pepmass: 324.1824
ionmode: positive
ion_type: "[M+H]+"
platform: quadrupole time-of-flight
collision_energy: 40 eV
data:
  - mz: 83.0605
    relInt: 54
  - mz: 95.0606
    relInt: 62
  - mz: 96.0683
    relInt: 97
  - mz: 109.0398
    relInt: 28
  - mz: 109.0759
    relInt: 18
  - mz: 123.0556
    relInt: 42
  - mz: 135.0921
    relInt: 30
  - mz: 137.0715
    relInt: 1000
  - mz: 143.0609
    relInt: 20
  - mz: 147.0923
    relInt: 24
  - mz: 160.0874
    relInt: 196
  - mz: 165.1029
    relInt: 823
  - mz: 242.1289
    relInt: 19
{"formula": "C18H21N5O", "rdbe": "11", "groups": "aniline nitrogen, benzene ring, imidazole, pyrimidine", "smiles": "Cc1cccc2c(NC3CCCOC3c3nccn3C)ncnc12"}
